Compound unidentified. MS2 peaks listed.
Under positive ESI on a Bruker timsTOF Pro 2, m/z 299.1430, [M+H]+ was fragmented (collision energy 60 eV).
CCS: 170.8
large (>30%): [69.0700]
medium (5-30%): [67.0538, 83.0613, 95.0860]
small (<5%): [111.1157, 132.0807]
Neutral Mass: 298.1351
Precursor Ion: C14H23N2O3S+
Formula: C14H22N2O3S
Rdbe: 5
Smiles: CC1CC(C)CC(c2nc(C3(S(C)(=O)=O)CC3)no2)C1
